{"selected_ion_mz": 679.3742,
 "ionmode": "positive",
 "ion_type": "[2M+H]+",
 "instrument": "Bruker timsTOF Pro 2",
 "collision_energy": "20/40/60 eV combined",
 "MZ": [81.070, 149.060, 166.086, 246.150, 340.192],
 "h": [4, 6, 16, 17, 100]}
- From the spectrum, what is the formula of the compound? C21H25NO3
- Elucidated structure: C1CCCc2coc(C(=O)NC3CCC(Oc4ccccc4)CC3)c21
